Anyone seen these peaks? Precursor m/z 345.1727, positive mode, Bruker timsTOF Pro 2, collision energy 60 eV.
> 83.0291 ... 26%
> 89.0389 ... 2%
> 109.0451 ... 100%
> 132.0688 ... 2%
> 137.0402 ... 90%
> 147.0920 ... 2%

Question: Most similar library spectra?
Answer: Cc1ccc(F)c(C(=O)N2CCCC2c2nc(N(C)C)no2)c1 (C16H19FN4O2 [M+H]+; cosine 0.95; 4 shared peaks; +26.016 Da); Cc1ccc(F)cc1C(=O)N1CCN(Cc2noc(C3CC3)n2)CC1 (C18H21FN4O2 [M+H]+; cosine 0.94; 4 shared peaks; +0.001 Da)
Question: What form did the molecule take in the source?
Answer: [M+H]+
Question: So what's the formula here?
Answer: C18H21FN4O2
Question: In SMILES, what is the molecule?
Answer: Cc1cccc(C(=O)N2CC(C(N)=O)C(c3cnn(C)c3C)C2)c1F
